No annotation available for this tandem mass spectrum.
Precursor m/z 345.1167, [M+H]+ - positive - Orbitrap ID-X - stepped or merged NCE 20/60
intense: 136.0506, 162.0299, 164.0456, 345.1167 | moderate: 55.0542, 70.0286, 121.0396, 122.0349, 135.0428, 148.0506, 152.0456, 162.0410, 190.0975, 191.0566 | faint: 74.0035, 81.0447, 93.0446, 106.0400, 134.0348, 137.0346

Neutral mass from [M+H]+: 345.1167 - 1.0073 = 344.1094 Da.
43 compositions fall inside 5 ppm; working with C14H15F3N4O3 (-0.6 ppm; RDBE 8).
Proposed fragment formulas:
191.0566 C8H7N4O2+, loss of C6H9F3O
164.0456 C7H6N3O2+, loss of C7H10F3NO
162.0299 C7H4N3O2+, loss of C7H12F3NO
136.0506 C6H6N3O+, loss of C8H10F3NO2
135.0428 C6H5N3O+, loss of C8H11F3NO2
70.0286 C3H4NO+, loss of C11H12F3N3O2
55.0542 C4H7+, loss of C10H9F3N4O3
Output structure CC1(C)CN(C(=O)c2cnc3[nH]c(=O)[nH]c3c2)CC(C(F)(F)F)O1, formula C14H15F3N4O3.
